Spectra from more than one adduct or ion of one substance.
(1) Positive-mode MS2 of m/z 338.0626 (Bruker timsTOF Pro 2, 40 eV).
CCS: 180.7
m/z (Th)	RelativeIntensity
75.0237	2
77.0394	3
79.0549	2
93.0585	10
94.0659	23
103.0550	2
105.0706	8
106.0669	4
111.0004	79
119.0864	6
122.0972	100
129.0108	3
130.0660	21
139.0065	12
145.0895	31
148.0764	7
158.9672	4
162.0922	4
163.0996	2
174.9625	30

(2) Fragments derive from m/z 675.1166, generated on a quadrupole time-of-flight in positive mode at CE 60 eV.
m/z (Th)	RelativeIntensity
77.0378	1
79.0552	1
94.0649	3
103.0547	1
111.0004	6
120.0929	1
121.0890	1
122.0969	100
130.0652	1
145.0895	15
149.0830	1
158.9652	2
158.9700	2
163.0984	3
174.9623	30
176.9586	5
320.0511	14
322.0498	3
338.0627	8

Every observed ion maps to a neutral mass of 337.0553 from 338.0626 as [M+H]+; 337.0547 from 675.1166 as [2M+H]+.
Formula	C16H16ClNO3S
Fragments	from the [M+H]+ precursor, 174.9625 C6H4ClO2S+; 145.0895 C10H11N+; 122.0972 C8H12N+; 111.0004 C6H4Cl+; 94.0659 C6H8N+
Name	2-(4-chlorobenzenesulfonyl)-N-(4-ethylphenyl)acetamide
Smiles	CCc1ccc(NC(=O)CS(=O)(=O)c2ccc(Cl)cc2)cc1
